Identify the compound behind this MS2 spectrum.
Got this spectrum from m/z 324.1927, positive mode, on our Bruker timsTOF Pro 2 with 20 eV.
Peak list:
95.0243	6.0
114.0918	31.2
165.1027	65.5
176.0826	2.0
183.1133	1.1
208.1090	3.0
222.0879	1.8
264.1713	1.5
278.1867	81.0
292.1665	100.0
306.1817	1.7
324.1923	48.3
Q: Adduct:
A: [M+H]+
Q: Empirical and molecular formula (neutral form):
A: C16H25N3O4
Q: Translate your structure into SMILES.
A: CCC(CC)n1ccc(C(=O)N2CCCC2(COC)C(=O)O)n1
